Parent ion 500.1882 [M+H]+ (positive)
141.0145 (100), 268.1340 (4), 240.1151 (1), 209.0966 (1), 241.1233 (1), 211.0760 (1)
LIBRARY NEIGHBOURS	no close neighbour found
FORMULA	C27H27F2NO6
SMILES	CCOCc1cc(OC)c(-c2ccc(CC(NC(=O)c3c(F)cccc3F)C(=O)O)cc2)c(OC)c1
NAME	Firategrast
INSTRUMENT	Orbitrap ID-X
COLLISION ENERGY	60% (normalized)
